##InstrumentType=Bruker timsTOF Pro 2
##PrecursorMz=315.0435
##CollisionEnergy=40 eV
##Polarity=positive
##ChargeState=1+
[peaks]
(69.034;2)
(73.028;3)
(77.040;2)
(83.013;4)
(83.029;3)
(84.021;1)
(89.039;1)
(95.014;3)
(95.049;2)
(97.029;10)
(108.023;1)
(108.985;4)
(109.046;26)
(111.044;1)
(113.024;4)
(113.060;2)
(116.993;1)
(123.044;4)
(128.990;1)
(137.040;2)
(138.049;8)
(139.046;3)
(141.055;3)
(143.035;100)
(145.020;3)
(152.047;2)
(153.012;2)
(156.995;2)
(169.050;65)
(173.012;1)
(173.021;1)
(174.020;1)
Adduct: [M+H]+
Formula: C14H12ClFO5
Fragments: 138.049 C8H7FO+, 123.044 C7H7O2+, 109.046 C7H6F+, 97.029 C5H5O2+
Diagnostic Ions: 109.046 = fluorobenzyl
Groups: alcohol; benzene ring; aryl fluoride; aryl chloride
Smiles: O=c1cc(CO)occ1OCCOc1ccc(Cl)c(F)c1
